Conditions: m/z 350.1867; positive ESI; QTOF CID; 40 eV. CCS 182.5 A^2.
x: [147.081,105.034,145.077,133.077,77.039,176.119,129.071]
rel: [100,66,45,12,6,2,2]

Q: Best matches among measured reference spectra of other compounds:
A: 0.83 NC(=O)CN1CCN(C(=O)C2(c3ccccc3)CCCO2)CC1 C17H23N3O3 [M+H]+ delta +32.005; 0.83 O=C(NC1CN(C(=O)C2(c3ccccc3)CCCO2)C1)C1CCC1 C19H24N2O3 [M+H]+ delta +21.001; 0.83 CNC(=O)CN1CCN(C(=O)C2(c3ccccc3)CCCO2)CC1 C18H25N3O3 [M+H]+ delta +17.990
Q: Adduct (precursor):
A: [M+H]+
Q: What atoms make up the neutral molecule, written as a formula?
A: C21H23N3O2
Q: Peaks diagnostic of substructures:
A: 77.039 = phenyl
Q: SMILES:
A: CN(CCc1nc2ccccc2[nH]1)C(=O)C1(c2ccccc2)CCCO1
